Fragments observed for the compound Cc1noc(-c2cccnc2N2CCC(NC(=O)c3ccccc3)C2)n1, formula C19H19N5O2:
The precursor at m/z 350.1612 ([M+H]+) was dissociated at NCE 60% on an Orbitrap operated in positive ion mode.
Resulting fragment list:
<pre>
77.038/0.12 (C6H5+)
95.049/0.12
105.033/1.00 (C7H5O+)
133.039/0.20
148.050/0.08 (C7H6N3O+)
155.060/0.17 (C10H7N2+)
173.071/0.17 (C10H9N2O+)
189.077/0.07 (C9H9N4O+)
</pre>
